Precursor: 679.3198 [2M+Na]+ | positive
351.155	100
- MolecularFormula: C16H20N6O2
- Precursor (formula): C32H40N12NaO4+
- Assigned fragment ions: 351.155 C16H20N6NaO2+
- What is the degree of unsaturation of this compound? 10
- MS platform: Bruker timsTOF Pro 2
- Collision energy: 60 eV
- CCS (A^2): 254.8
